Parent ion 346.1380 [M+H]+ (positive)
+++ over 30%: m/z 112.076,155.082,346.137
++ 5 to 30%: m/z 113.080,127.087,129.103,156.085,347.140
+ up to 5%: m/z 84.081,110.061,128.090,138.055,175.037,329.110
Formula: C15H18F3N3O3
Precursor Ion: C15H19F3N3O3+
Fragments: 175.037 C8H6F3O+; 155.082 C7H11N2O2+; 129.103 C6H13N2O+; 127.087 C6H11N2O+; 112.076 C6H10NO+
Smiles: NC(=O)C1CCN(C(=O)NCc2ccccc2OC(F)(F)F)CC1
Instrument: Bruker timsTOF Pro 2
Collision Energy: 20 eV
Ccs: 170.5
